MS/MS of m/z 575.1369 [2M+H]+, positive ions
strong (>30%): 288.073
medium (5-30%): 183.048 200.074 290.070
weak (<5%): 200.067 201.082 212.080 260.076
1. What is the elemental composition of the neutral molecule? C12H17NO3S2
2. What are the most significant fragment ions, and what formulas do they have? 288.073 C12H18NO3S2+, 200.074 C9H14NO2S+, 183.048 C9H11O2S+
3. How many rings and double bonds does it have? 5
4. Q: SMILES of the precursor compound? c1(CCNC(=O)CSC)ccc(S(C)(=O)=O)cc1
5. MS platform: Bruker timsTOF Pro 2
6. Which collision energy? stepped 20/40/60 eV
7. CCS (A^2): 219.5
